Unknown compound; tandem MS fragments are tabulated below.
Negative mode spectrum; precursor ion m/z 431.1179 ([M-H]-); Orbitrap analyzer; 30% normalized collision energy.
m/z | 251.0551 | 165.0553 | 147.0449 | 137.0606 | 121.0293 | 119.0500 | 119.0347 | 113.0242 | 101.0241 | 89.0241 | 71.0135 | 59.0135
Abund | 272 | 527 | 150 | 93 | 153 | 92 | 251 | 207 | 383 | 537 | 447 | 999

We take [M-H]-, so the intact neutral weighs 431.1179 + 1.0073 = 432.1252 Da.
Q: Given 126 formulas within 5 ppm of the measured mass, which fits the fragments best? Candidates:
C15H24N6O5S2 +0.5 ppm, 100%
C19H25FO8S -0.6 ppm, 100%
C15H16N10O6 -0.6 ppm, 100%
C17H19F3N4O6 -1.1 ppm, 100%
C18H24O12 -3.7 ppm, 100%
Tied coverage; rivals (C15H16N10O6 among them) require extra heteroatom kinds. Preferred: C18H24O12, -3.7 ppm, RDBE 7.
Peak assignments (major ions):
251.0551 C12H11O6-, loss of a hexose (C6H12O6)
165.0553 C9H9O3-, loss of C9H14O9
119.0347 C4H7O4-, loss of C14H16O8
101.0241 C4H5O3-, loss of C14H18O9
89.0241 C3H5O3-, loss of C15H18O9
71.0135 C3H3O2-, loss of C15H20O10
59.0135 C2H3O2-, loss of C16H20O10; acetate or sugar cross-ring ion
Identified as Asperulosidic acid (C18H24O12); SMILES: CC(=O)OCC1=CC(O)C2C(C(=O)O)=COC(OC3OC(CO)C(O)C(O)C3O)C12
